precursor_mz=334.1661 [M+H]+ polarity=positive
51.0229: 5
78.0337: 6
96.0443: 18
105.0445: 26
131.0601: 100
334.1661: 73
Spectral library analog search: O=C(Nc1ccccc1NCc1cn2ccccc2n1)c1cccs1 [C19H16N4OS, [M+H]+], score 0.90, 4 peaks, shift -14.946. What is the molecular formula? C19H19N5O. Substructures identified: tertiary amine, benzene ring, pyridine, piperazine, imidazole. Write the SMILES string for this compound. c1ccc2oc(N3CCN(Cc4cn5ccccc5n4)CC3)nc2c1. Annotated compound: 2-[4-({imidazo[1,2-a]pyridin-2-yl}methyl)piperazin-1-yl]-1,3-benzoxazole. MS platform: Orbitrap ID-X, MSn scans merged into one pseudo-MS2. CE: stepped or merged NCE 15/20/40/45/60.
